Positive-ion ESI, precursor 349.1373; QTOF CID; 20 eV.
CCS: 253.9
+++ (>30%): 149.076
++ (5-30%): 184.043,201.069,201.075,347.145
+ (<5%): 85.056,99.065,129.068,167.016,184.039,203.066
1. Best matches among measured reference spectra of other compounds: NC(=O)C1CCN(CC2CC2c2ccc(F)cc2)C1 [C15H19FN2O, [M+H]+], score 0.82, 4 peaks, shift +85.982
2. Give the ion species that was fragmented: [M+H]+
3. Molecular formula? C18H21FN2O2S
4. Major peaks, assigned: 201.069 C8H13N2O2S+, 184.043 C8H10NO2S+, 149.076 C10H10F+
5. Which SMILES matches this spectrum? CC1Cc2ccc(F)cc2C1NCCc1ccc(S(N)(=O)=O)cc1
6. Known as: 4-{2-[(6-fluoro-2-methyl-2,3-dihydro-1H-inden-1-yl)amino]ethyl}benzene-1-sulfonamide
